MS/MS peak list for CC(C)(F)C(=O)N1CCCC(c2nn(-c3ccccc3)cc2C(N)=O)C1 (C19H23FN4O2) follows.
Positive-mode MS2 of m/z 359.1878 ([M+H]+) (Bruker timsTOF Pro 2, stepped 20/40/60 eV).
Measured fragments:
322.1558/999 C19H20N3O2+;342.1616/552 C19H21FN3O2+;254.1295/328;339.1828/297 C19H23N4O2+;209.1081/219;294.1610/183;359.1894/131 C19H24FN4O2+;236.1194/93 C12H15FN3O+
Ion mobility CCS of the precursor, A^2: 183.7
